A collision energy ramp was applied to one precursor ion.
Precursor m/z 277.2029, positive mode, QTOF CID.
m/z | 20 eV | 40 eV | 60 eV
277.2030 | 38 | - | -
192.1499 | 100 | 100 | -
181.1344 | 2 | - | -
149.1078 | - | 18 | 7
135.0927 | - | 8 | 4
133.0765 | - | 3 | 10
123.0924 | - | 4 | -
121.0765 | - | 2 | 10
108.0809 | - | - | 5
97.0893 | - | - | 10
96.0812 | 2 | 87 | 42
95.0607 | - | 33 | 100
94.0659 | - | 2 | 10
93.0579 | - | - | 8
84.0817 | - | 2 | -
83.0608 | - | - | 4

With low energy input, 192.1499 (C11H18N3+) is the prominent product ion; with high energy input, 95.0607 (C5H7N2+) is.
1. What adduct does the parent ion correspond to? [M+H]+
2. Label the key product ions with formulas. 192.1499 C11H18N3+, 149.1078 C9H13N2+, 96.0812 C6H10N+, 95.0607 C5H7N2+
3. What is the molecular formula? C15H24N4O
4. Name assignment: N-cyclopropyl-2-[4-(1-methyl-1H-pyrazol-5-yl)piperidin-1-yl]propanamide
5. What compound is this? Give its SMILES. N(C(=O)C(C)N1CCC(c2ccnn2C)CC1)C1CC1
